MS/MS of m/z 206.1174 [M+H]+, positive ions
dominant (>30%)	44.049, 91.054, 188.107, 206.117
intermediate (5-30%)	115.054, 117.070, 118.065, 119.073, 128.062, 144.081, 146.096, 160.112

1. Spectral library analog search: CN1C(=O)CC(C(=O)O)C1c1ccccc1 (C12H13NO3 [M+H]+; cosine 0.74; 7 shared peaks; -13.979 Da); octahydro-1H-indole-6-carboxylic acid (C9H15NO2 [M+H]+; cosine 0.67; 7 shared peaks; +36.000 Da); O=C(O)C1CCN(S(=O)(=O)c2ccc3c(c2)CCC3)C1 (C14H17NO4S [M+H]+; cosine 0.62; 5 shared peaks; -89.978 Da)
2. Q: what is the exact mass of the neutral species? 205.1103
3. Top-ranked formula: C12H15NO2
4. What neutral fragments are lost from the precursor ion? H2O (water) to 188.107; CH2O2 (formic acid (or H2O + CO)) to 160.112
5. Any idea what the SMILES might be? O=C(O)C1CNCC(c2ccccc2)C1
6. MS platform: Orbitrap ID-X
7. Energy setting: merged NCE 20/30/60
